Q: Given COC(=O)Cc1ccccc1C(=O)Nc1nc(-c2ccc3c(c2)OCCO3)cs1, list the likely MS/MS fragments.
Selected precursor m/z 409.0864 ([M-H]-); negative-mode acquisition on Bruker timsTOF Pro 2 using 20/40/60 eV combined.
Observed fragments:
146.0249 203 C8H4NO2-
177.9969 168
185.0355 66
204.0116 44 C10H6NO2S-
205.9922 431
233.0387 79 C11H9N2O2S-
234.0240 687
288.0536 43
289.0615 47
293.0391 210 C16H9N2O2S-
316.0484 44
321.0347 237 C17H9N2O3S-
349.0293 110 C18H9N2O4S-
375.0981 94
377.0600 999 C20H13N2O4S-
409.0865 993 C21H17N2O5S-
